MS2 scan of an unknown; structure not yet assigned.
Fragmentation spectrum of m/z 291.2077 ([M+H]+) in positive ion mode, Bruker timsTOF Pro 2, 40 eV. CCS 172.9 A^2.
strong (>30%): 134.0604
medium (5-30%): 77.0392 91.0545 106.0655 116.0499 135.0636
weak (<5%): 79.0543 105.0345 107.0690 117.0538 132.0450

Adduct [M+H]+ -> M = 291.2077 - 1.0073 = 290.2004 Da
9 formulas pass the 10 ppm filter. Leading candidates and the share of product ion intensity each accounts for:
C10H26N8S +1.1 ppm, 2%
C17H26N2O2 +3.4 ppm, 94%
C10H23FN8O +8.7 ppm, 2%
C12H24F2N6 -9.1 ppm, 2%
Best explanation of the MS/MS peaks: C17H26N2O2 (+3.4 ppm, RDBE 6).
Explaining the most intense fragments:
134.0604 C8H8NO+, loss of C9H19NO
116.0499 C8H6N+, loss of C9H21NO2
106.0655 C7H8N+, loss of C10H19NO2
91.0545 C7H7+, loss of C10H20N2O2
77.0392 C6H5+, loss of C11H22N2O2; phenyl
Fragment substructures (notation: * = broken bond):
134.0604 *C(=O)c1ccccc1NC
106.0655 *c1ccccc1NC
77.0392 *c1ccccc1*
Spectrum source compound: c1cccc(NC)c1C(=O)NCC1CCCOC1C(C)C, C17H26N2O2.
Heads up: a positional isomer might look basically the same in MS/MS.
